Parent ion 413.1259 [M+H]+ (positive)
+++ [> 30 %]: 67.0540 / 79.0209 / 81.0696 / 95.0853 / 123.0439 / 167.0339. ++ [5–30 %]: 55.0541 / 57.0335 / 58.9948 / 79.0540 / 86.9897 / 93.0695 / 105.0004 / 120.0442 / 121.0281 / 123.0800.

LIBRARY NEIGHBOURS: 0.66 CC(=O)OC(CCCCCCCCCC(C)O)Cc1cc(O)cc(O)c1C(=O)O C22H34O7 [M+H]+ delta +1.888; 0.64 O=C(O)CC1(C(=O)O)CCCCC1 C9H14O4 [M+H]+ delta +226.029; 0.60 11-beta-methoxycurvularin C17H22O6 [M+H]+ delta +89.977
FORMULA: C19H24O8S
FRAGMENTS: 105.0004 C3H5O2S+; 86.9897 C3H3OS+; 79.0209 C2H7OS+; 58.9948 C2H3S+; 57.0335 C3H5O+
CLASS: Macrolides and analogues
NP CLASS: Polyketides / Macrolides / Zearalenones
SMILES: CC1CCCC(SCC(O)C(=O)O)CC(=O)c2c(O)cc(O)cc2CC(=O)O1
NAME: Sumalarin C
REPORTED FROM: Penicillium sumatraense
INSTRUMENT: Orbitrap ID-X
COLLISION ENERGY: NCE 60
